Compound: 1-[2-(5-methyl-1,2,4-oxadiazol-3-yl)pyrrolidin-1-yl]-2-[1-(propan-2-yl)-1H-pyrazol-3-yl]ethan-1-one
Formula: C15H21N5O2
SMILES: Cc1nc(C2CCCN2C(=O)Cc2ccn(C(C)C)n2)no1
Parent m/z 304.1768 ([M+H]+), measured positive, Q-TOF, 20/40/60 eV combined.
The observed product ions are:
m=70.0656 i=68 C4H8N+
m=81.0452 i=86 C4H5N2+
m=109.0400 i=15 C5H5N2O+
m=112.0874 i=2 C5H10N3+
m=123.0923 i=45 C7H11N2+
m=151.0873 i=35 C8H11N2O+
m=154.0981 i=73 C7H12N3O+
m=220.1456 i=2 C12H18N3O+
m=304.1778 i=100 C15H22N5O2+
